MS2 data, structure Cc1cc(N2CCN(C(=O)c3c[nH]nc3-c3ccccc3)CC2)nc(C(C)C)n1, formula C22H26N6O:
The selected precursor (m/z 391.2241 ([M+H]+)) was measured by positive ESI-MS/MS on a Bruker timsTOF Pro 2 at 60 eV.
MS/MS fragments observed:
**s >30%** 171.056
**m 5-30%** 116.050 144.045 152.119 178.134 221.177 240.114
